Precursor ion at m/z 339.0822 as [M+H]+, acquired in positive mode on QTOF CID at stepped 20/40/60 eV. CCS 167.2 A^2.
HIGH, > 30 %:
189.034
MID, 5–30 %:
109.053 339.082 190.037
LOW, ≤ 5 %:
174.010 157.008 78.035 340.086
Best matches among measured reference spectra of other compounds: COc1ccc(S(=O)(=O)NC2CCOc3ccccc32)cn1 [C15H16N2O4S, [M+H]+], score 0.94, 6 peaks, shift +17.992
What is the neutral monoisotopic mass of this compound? 338.0737
Identify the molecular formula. C15H15FN2O4S
State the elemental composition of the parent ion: C15H16FN2O4S+
Detected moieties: methoxy, sulfonamide, benzene ring, pyridine, aryl fluoride
Structure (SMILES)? COc1ccc(S(=O)(=O)NC2CCOc3ccc(F)cc32)cn1
Annotated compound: N-(6-fluoro-3,4-dihydro-2H-1-benzopyran-4-yl)-6-methoxypyridine-3-sulfonamide
